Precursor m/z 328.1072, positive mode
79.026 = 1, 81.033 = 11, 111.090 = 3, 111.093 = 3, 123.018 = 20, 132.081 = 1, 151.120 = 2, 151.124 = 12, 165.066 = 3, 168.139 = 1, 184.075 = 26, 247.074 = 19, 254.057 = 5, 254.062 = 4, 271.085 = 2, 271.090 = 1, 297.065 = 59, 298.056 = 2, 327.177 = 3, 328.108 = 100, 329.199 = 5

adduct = [M+Na]+
neutral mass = 305.1176
candidate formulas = C15H16FN3O3 (+1.3 ppm), C12H21Cl2N5 (+1.9 ppm), C11H22ClF2NO4 (-8.4 ppm); 41 CHNOPSFCl formulas within 10 ppm
formula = C15H16FN3O3
fragments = 297.065 C14H11FN2NaO3+, 184.075 C12H10NO+, 165.066 C8H9N2O2+, 123.018 C3H4N2NaO2+, 81.033 C5H5O+
neutral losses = CH5N (methylamine) to 297.065
smiles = CNC(=O)NC(=O)CN(Cc1ccco1)c1cccc(F)c1
instrument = Bruker timsTOF Pro 2
collision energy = 20 eV
ccs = 179.6
